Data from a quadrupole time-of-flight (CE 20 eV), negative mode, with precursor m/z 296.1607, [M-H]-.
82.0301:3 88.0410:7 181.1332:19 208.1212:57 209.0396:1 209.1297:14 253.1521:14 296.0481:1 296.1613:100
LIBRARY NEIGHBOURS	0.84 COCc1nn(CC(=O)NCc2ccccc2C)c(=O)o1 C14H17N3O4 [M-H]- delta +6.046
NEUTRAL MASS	297.1689
FORMULA	C14H23N3O4
SMILES	COCc1nn(CC(=O)NC2CCCC(C)C2C)c(=O)o1
NAME	N-(2,3-dimethylcyclohexyl)-2-[5-(methoxymethyl)-2-oxo-2,3-dihydro-1,3,4-oxadiazol-3-yl]acetamide
